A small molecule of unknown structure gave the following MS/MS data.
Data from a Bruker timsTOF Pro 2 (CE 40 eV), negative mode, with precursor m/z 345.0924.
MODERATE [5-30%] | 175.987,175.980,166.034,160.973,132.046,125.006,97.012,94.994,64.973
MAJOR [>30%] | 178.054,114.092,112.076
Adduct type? [M-H]-
Neutral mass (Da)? 346.1021
Determine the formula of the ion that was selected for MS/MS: C14H21N2O4S2-
Determine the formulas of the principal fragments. 178.054 C6H12NO3S-, 114.092 C6H12NO-, 112.076 C6H10NO-
Annotation, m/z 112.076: C6H10NO-
Single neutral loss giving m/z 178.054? C8H9NOS
Formula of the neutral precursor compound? C14H22N2O4S2
Q: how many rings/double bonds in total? 5
Functional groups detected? amide, alcohol, sulfonamide, pyrrolidine, thiophene
Propose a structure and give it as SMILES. CC(=O)NCCc1ccc(S(=O)(=O)N2CC(C)C(CO)C2)s1
